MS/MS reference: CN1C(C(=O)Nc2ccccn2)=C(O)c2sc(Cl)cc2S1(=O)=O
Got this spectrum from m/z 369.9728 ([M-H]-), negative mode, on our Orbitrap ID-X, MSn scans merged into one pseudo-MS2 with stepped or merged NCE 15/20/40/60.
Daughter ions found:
    56.9801;3
    80.9802;12 C4HS-
    93.0454;16 C5H5N2-
    93.9880;3
    94.9958;19
    116.9569;4 C4H2ClS-
    134.9777;4
    150.0013;39 C7H4NOS-
    170.9544;22
    185.9777;62 C7H5ClNOS-
    306.0095;100 C13H9ClN3O2S-
    369.9711;6 C13H9ClN3O4S2-
